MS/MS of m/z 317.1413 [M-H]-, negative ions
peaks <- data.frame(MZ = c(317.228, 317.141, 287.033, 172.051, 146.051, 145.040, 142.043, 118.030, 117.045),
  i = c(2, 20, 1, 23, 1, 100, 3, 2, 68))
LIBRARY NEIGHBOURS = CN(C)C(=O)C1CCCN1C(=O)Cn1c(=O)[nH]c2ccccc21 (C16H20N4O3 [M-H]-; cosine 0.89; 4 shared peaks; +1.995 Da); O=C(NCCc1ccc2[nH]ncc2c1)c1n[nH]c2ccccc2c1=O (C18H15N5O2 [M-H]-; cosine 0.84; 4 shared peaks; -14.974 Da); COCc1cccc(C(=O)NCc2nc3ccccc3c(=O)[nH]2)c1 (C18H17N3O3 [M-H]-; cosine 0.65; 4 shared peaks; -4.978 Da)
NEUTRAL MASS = 318.1481
CANDIDATE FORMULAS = C19H18N4O (+1.6 ppm), C11H19F5N4O (+2.1 ppm), C15H26O5S (-4.8 ppm), C12H15FN10 (+6.5 ppm), C16H24F2O2S (+6.5 ppm); 40 CHNOPSFCl formulas within 10 ppm
FORMULA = C19H18N4O
FRAGMENTS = 172.051 C9H6N3O-; 145.040 C8H5N2O-; 117.045 C7H5N2-
SMILES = CC(C)c1ccc(-c2noc(CNc3ccc(C#N)cc3)n2)cc1
INSTRUMENT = Bruker timsTOF Pro 2
COLLISION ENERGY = 20 eV
CCS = 190.4
